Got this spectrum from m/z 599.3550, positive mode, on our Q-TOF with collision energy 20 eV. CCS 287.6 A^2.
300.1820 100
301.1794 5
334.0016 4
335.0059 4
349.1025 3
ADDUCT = [2M+H]+
FORMULA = C16H21N5O
